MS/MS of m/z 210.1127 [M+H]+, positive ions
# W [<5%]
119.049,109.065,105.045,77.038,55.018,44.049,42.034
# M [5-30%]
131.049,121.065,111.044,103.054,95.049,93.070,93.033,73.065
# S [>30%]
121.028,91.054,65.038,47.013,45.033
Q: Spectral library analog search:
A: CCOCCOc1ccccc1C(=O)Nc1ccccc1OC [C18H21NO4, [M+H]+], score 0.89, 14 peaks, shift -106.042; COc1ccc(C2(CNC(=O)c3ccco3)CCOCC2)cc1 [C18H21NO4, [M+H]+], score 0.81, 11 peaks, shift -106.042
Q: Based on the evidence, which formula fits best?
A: C11H15NO3
Q: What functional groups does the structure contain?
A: amide; benzene ring
Q: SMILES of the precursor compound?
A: CCOCCOc1ccccc1C(N)=O
Q: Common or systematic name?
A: Etosalamide
Q: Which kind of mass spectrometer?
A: Orbitrap ID-X
Q: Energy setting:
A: 60% (normalized)
